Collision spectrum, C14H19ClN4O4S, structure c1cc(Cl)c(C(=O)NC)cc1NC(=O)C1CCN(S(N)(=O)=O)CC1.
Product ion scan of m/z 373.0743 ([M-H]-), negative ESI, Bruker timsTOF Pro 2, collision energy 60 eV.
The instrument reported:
77.966,49 [NO2S-]
90.036,7 [C6H4N-]
117.045,3 [C7H5N2-]
119.060,3 [C7H7N2-]
120.045,2 [C7H6NO-]
145.040,11
147.056,57 [C8H7N2O-]
151.087,27 [C8H11N2O-]
183.033,30 [C8H8ClN2O-]
201.103,100 [C12H13N2O-]
256.109,9 [C14H14N3O2-]
258.126,2 [C14H16N3O2-]
294.102,58 [C14H17ClN3O2-]
